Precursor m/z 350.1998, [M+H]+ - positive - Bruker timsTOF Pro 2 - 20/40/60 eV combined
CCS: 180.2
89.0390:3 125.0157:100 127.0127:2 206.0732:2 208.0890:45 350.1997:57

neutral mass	349.1921
formula	C19H28ClN3O
diagnostic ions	125.0157 = chlorobenzyl
smiles	CC1(C)NC(=O)CCC1NC1CCN(Cc2ccccc2Cl)CC1
